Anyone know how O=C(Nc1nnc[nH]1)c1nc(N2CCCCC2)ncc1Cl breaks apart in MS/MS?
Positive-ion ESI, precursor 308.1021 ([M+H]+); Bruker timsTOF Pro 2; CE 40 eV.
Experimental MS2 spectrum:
111.031 124 C3H3N4O+
140.002 117 C5H3ClN3+
142.017 609 C5H5ClN3+
196.064 999 C9H11ClN3+
198.080 495 C9H13ClN3+
Ion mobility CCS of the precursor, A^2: 168.9
